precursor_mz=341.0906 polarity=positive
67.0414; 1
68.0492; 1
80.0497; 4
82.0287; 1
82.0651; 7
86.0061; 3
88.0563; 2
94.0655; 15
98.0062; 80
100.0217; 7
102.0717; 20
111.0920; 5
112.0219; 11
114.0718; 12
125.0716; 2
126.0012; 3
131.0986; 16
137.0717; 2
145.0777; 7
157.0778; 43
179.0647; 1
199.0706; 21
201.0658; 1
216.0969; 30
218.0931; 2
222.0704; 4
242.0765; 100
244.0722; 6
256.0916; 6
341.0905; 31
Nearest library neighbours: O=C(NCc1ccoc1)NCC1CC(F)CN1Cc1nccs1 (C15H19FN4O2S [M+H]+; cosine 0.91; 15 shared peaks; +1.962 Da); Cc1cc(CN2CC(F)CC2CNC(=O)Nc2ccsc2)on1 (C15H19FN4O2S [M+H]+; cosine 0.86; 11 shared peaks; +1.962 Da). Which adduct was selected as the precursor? [M+H]+. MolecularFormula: C14H17FN4OS2. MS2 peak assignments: 242.0765 C10H13FN3OS+; 216.0969 C9H15FN3S+; 199.0706 C9H12FN2S+; 157.0778 C7H10FN2O+; 98.0062 C4H4NS+. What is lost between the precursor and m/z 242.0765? C4H5NS. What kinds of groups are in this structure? tertiary amine, urea, pyrrolidine, thiophene, thiazole. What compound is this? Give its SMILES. O=C(NCC1CC(F)CN1Cc1nccs1)Nc1ccsc1. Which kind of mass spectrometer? Bruker timsTOF Pro 2. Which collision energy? 20/40/60 eV combined. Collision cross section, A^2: 173.8.
